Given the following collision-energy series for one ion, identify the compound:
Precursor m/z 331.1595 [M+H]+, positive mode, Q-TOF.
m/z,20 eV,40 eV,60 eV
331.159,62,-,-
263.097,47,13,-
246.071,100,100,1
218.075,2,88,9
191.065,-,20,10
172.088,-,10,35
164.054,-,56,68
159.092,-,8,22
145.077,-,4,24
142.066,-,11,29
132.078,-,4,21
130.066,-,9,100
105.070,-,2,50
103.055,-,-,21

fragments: 263.097 C12H15N4OS+; 246.071 C12H12N3OS+; 218.075 C11H12N3S+; 172.088 C10H10N3+; 105.070 C8H9+; 103.055 C8H7+
formula: C17H22N4OS
smiles: Cc1ccc(C)c(-n2cnnc2SCC(=O)NC(C)C2CC2)c1
name: N-(1-cyclopropylethyl)-2-{[4-(2,5-dimethylphenyl)-4H-1,2,4-triazol-3-yl]sulfanyl}acetamide
